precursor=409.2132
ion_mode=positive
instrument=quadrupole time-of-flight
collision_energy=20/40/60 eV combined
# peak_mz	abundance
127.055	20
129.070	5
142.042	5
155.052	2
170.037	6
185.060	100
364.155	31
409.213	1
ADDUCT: [M+H]+
FORMULA: C24H28N2O4
SMILES: COc1ccc(C(CNC(=O)c2cc3ccccc3cc2OC)N(C)C)cc1OC
